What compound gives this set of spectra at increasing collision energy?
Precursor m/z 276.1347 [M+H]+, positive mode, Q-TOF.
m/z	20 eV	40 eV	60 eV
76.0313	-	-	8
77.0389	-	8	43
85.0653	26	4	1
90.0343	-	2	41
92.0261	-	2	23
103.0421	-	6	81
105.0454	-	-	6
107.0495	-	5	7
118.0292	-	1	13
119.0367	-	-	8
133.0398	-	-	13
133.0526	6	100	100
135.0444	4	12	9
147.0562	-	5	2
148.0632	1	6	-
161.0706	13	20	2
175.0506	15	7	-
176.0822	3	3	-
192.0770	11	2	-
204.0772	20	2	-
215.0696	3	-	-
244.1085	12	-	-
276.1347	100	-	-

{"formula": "C14H17N3O3", "smiles": "COc1ccc(-c2nnc(N3CC(C)(OC)C3)o2)cc1"}
